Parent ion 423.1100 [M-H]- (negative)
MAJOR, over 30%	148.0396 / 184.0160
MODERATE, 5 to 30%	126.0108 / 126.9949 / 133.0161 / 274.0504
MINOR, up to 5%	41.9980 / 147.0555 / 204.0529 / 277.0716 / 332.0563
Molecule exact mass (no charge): 424.1190
Formula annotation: C23H21ClN2O4
Q: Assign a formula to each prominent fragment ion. 184.0160 C8H7ClNO2-, 148.0396 C8H6NO2-, 126.9949 C6H4ClO-
What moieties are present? amide; methoxy; benzene ring; aryl chloride
Candidate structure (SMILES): COc1cccc(C=NNC(=O)COc2ccc(Cl)cc2)c1OCc1ccccc1
Instrument: Orbitrap ID-X
Collision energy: 30% (normalized)
